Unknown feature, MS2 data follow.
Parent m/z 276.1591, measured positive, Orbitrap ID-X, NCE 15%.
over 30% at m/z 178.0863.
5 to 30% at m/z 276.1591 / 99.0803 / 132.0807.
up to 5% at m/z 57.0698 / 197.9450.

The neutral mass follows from [M+H]+ as 276.1591 - 1.0073 = 275.1518 Da.
Filtering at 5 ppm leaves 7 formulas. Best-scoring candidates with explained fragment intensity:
C16H21NO3 -1.2 ppm, 98%
C11H22ClN5O +1.9 ppm, 93%
C9H21N7OS -3.7 ppm, 93%
C9H18FN7O2 +4.4 ppm, 93%
The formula C16H21NO3 best accounts for the observed fragments, at -1.2 ppm and RDBE 7.
Interpretation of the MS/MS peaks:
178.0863 C10H12NO2+, loss of C6H10O
132.0807 C9H10N+, loss of C7H12O3
99.0803 C6H11O+, loss of C10H11NO2
Substructure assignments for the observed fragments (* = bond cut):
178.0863 *N1Cc2ccccc2CC1C(=O)O
132.0807 *C1Cc2ccccc2CN1*
99.0803 *C(=O)CC(C)(C)C
Verdict: CC(C)(C)CC(=O)N1Cc2ccccc2CC1C(=O)O (formula C16H21NO3).
